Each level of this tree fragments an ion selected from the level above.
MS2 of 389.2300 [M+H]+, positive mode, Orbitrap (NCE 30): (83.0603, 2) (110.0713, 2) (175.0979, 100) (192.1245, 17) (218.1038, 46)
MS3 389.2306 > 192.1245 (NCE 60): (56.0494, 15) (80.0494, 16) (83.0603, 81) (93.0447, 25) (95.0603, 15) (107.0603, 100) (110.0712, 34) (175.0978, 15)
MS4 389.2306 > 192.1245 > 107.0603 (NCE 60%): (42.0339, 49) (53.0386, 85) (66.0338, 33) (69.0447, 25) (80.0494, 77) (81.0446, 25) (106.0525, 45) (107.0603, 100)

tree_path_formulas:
C19H29N6O3+ -(C10H15NO3)-> C9H14N5+
Identify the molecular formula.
C19H28N6O3
Structural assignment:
CC(NC(=O)NC(c1nccn1C)c1nccn1C)C1CC(C(=O)O)C1(C)C
